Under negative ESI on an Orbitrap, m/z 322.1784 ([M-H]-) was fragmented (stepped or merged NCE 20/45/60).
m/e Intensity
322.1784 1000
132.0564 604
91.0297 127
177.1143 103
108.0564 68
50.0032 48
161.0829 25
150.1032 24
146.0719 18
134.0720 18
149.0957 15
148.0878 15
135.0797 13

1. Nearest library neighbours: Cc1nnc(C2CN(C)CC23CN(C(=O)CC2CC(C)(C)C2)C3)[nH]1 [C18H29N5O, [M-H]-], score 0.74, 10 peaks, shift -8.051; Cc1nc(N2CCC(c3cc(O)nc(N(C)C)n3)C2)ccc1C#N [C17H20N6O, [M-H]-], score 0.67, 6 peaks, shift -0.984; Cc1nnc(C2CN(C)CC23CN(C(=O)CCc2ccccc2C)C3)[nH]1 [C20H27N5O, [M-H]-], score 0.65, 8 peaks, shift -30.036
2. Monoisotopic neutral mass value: 323.1858
3. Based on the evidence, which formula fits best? C17H21N7
4. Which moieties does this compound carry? tertiary amine, nitrile, pyridine, pyrrolidine
5. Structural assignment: Cc1nc(C2CN(C)CC23CN(c2ccc(C#N)c(C)n2)C3)n[nH]1
